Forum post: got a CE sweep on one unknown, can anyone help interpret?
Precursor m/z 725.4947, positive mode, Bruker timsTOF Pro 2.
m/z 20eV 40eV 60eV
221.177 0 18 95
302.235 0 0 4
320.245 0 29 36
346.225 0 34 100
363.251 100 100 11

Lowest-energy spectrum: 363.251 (C18H31N6O2+) on top. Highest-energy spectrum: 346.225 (C18H28N5O2+) on top.
{"adduct": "[2M+H]+", "fragments": "363.251 C18H31N6O2+; 346.225 C18H28N5O2+; 320.245 C17H30N5O+; 221.177 C12H21N4+", "formula": "C18H30N6O2", "smiles": "C1CCCCc2nnc(C3CCCN(C(=O)C(CCC)NC(N)=O)C3)n21"}
